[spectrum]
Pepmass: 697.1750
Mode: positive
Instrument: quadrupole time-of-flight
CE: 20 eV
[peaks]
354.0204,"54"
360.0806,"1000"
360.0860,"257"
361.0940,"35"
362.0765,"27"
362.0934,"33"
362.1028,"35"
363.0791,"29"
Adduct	[2M+Na]+
Formula	C15H19N3O2S2
